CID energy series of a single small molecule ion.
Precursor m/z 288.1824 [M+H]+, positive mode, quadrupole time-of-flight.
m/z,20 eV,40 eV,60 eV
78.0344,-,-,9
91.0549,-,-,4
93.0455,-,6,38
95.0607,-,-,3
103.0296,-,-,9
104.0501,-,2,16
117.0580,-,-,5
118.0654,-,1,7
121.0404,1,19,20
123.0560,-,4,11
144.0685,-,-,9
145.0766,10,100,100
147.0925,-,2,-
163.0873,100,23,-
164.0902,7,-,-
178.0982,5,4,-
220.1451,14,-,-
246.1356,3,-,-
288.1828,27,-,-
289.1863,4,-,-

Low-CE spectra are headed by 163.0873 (C9H11N2O+); high-CE spectra are headed by 145.0766 (C9H9N2+).
- Top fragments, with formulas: 220.1451 C12H18N3O+, 163.0873 C9H11N2O+, 145.0766 C9H9N2+, 123.0560 C6H7N2O+, 121.0404 C6H5N2O+, 104.0501 C7H6N+, 93.0455 C5H5N2+
- Top-ranked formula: C15H21N5O
- Best-matching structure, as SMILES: CC(C)Nc1ncccc1C(=O)N(C)CCn1cccn1
- Name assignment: N-methyl-2-[(propan-2-yl)amino]-N-[2-(1H-pyrazol-1-yl)ethyl]pyridine-3-carboxamide
